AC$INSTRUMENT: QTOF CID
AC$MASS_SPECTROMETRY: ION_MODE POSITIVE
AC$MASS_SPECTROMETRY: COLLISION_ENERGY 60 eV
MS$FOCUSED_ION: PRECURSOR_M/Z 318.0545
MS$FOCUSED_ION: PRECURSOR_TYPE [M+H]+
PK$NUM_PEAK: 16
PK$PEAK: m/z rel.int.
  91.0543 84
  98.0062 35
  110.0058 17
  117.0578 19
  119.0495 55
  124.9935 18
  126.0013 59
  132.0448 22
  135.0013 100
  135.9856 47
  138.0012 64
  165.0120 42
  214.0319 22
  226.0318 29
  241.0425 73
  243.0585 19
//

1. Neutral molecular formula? C14H11N3O4S
2. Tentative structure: COc1cc(Cc2nc3ccsc3c(=O)[nH]2)ccc1[N+](=O)[O-]
